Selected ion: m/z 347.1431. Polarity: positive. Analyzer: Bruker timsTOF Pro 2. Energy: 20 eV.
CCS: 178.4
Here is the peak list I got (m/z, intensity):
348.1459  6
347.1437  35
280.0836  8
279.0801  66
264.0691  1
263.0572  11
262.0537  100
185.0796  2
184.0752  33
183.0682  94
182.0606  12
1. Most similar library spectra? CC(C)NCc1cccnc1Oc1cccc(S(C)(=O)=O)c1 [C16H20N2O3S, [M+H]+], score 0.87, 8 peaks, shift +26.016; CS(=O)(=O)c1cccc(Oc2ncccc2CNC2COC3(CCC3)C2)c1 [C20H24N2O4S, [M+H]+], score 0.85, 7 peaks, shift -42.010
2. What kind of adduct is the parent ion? [M+H]+
3. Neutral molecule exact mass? 346.1351
4. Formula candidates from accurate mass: C18H22N2O3S (+2.1 ppm), C16H24F2N2S2 (+2.7 ppm), C23H19FO2 (-3.1 ppm), C15H26N2O3S2 (-7.7 ppm); 79 CHNOPSFCl formulas within 10 ppm
5. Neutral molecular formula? C18H22N2O3S
6. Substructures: sulfone; secondary amine; benzene ring; pyridine
7. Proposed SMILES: CC(NCc1cccnc1Oc1cccc(S(C)(=O)=O)c1)C1CC1
